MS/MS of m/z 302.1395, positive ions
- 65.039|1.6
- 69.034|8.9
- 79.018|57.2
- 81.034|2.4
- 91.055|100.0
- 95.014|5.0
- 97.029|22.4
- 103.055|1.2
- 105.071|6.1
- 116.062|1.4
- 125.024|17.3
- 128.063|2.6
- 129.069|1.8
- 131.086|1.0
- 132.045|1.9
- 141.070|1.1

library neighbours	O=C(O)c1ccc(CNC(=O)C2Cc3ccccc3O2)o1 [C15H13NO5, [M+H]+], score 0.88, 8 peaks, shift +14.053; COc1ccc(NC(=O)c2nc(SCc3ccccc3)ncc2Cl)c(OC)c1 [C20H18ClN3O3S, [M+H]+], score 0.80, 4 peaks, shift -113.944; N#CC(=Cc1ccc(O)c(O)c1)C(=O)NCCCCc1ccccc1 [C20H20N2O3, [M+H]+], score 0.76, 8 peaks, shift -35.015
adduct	[M+H]+
formula	C17H19NO4
precursor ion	C17H20NO4+
fragments	125.024 C6H5O3+, 97.029 C5H5O2+, 95.014 C5H3O2+, 91.055 C7H7+, 79.018 C5H3O+, 69.034 C4H5O+
groups	carboxylic acid, amide, benzene ring, furan
name	5-[(2-benzyl-2-methylpropanamido)methyl]furan-2-carboxylic acid
smiles	CC(C)(Cc1ccccc1)C(=O)NCc1ccc(C(=O)O)o1
instrument	Bruker timsTOF Pro 2
collision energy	60 eV
ccs	168.7
